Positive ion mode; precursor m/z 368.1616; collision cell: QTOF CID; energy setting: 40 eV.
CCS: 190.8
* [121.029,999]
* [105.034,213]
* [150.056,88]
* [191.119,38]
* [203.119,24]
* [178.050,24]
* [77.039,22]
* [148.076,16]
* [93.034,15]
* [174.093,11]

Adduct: [M+H]+
Neutral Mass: 367.1532
Formula: C20H21N3O4
Rdbe: 12
Name: 2-[2-(4-benzoylpiperazine-1-carbonyl)phenoxy]acetamide
Smiles: NC(=O)COc1ccccc1C(=O)N1CCN(C(=O)c2ccccc2)CC1
